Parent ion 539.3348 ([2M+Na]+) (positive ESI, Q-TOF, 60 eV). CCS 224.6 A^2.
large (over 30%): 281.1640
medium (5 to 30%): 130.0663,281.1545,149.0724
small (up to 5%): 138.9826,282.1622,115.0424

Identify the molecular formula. C16H22N2O
Precursor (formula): C32H44N4NaO2+
Determine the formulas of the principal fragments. 130.0663 C9H8N+, 115.0424 C8H5N+
Deduced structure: Cc1[nH]c2ccccc2c1NC(=O)C(C)C(C)(C)C
